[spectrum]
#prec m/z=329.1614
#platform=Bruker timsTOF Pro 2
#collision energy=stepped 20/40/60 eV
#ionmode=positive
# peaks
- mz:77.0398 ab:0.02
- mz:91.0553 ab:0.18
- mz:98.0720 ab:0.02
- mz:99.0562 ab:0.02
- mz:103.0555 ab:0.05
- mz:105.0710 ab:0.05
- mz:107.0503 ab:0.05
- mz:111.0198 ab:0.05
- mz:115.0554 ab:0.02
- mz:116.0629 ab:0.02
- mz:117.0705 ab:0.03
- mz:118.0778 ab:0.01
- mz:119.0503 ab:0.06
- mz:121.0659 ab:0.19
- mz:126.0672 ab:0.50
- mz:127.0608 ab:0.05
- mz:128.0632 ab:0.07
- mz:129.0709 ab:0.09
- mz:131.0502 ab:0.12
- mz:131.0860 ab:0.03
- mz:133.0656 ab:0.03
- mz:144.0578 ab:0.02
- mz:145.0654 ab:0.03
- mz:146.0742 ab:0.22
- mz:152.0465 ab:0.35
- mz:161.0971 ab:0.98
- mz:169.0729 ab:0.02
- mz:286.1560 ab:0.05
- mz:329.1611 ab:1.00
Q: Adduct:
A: [M+H]+
Q: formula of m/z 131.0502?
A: C9H7O+
Q: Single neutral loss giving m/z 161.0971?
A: C6H8N4O2
Q: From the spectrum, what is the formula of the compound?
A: C17H20N4O3
Q: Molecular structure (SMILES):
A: c1ncnc(OC)c1NC(=O)NC(c1ccc(OC)cc1)C1CC1
Q: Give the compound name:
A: 3-[cyclopropyl(4-methoxyphenyl)methyl]-1-(4-methoxypyrimidin-5-yl)urea
